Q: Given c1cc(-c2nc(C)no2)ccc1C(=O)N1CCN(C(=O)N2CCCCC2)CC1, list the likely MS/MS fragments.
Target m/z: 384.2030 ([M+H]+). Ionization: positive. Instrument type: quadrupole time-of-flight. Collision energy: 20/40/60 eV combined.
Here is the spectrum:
<masses>103.0182 104.0257 112.0761 159.0561 187.0511 384.2038</masses>
<heights>7 2 100 7 23 17</heights>
<label>"C7H3O+" "" "C6H10NO+" "C9H7N2O+" "C10H7N2O2+" "C20H26N5O3+"</label>
Ion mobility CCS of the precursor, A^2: 193.8
